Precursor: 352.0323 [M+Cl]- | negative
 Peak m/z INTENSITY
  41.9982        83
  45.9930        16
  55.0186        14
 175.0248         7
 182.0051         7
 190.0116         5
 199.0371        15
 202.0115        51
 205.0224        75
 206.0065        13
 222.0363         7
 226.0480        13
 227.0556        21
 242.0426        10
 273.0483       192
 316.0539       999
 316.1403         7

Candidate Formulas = C8H16ClN3O8 (+1.0 ppm), C15H12FN3O2S (-1.7 ppm), C12H10F3N3O4 (+1.8 ppm), C9H11F4N3O5 (-1.8 ppm), C13H6F3N7 (-2.5 ppm); 34 CHNOPSFCl formulas within 5 ppm
Formula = C12H10F3N3O4
Precursor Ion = C12H10ClF3N3O4-
Fragments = 316.0539 C12H9F3N3O4-, 273.0483 C11H8F3N2O3-, 41.9982 CNO-
Class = Organoheterocyclic compounds > Azolidines > Imidazolidines
Smiles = CC1(C)NC(=O)N(c2ccc([N+](=O)[O-])c(C(F)(F)F)c2)C1=O
Name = nilutamide
Instrument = Orbitrap ID-X
Collision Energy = stepped or merged NCE 15/20/60
